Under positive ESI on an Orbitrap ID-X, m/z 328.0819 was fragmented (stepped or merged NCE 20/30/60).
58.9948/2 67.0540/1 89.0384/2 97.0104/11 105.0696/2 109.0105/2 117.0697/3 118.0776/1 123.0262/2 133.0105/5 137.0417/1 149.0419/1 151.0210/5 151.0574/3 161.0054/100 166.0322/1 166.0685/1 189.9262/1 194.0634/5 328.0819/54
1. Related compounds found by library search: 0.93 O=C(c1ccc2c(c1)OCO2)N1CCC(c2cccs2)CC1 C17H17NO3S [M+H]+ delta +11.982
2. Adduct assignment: [M+H]+
3. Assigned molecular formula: C18H17NOS2
4. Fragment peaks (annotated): 161.0054 C9H5OS+; 151.0210 C8H7OS+; 97.0104 C5H5S+
5. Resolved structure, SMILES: O=C(c1cc2ccccc2s1)N1CCC(c2ccsc2)CC1
